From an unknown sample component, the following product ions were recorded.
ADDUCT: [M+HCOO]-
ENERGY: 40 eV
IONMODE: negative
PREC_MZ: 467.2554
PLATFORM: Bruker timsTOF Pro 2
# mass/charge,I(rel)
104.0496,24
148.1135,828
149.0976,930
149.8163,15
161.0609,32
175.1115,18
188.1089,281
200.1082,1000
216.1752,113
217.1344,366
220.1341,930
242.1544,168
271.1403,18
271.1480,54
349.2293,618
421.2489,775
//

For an [M+HCOO]- ion, the uncharged species has mass 467.2554 - 44.9982 = 422.2572 Da.
Taking C26H34N2O3 from the 57 candidates at 10 ppm (+0.6 ppm error, RDBE 11).
Fragments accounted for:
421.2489 C26H33N2O3-, loss of formic acid from the adduct (CH2O2)
220.1341 C13H18NO2-, loss of C14H17NO3
200.1082 C13H14NO-, loss of C14H21NO4
149.0976 C10H13O-, loss of C17H22N2O4
148.1135 C10H14N-, loss of C17H21NO5
The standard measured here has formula C26H34N2O3 and structure Cc1cc(OC(C)C(=O)N2CCC(C(=O)NCc3ccccc3)CC2)ccc1C(C)C.
